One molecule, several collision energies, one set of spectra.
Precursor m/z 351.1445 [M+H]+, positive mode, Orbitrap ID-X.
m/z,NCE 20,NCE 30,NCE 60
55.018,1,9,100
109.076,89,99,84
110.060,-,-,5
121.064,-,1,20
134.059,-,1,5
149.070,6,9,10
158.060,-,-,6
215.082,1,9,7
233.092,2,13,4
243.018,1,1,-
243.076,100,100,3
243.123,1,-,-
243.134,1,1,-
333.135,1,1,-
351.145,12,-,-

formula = C19H18N4O3
smiles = COc1ccc(-c2cc(=O)n(CC(=O)Nc3cccc(C)n3)cn2)cc1
